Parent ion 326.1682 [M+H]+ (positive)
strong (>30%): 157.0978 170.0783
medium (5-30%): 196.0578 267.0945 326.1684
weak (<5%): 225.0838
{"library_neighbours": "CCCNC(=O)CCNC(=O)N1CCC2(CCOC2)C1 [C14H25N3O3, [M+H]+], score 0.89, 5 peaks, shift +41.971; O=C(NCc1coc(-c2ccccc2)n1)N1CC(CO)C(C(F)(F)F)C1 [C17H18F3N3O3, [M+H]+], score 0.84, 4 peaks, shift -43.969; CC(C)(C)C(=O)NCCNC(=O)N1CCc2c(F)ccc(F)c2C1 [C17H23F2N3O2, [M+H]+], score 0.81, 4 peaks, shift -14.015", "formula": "C16H21F2N3O2", "groups": "amide, urea, benzene ring, aryl fluoride", "name": "3-[(5,8-difluoro-1,2,3,4-tetrahydroisoquinoline-2-carbonyl)amino]-N-propylpropanamide", "smiles": "C(=O)(NCCC(=O)NCCC)N1CCc2c(F)ccc(F)c2C1", "instrument": "Bruker timsTOF Pro 2", "collision_energy": "20 eV", "ccs": "180.7"}
